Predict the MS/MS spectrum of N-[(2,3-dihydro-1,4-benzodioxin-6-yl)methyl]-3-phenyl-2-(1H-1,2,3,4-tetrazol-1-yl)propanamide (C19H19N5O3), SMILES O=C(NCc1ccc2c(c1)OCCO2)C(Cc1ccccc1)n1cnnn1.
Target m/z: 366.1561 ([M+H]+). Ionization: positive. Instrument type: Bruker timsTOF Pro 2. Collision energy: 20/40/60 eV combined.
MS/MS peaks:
Big peaks: 149.061
Mid-size peaks: 123.045 / 120.081 / 77.039 / 121.065
Small peaks: 105.034 / 239.107 / 103.055 / 91.055 / 296.129 / 93.071 / 131.050
CCS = 188.2
